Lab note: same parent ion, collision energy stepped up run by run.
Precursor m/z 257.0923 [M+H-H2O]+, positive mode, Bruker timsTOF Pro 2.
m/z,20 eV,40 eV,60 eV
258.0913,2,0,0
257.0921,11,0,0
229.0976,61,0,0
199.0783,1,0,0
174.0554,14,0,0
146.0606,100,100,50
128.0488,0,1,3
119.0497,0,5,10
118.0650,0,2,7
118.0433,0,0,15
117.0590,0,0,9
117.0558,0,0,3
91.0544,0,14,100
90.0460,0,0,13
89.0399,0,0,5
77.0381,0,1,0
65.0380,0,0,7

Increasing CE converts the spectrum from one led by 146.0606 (C9H8NO+) to one led by 91.0544 (C7H7+).
Which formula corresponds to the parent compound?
C14H14N2O4
Output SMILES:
O=C(CN1Cc2ccccc2C1=O)NC1(C(=O)O)CC1
Proposed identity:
1-[2-(1-oxo-2,3-dihydro-1H-isoindol-2-yl)acetamido]cyclopropane-1-carboxylic acid
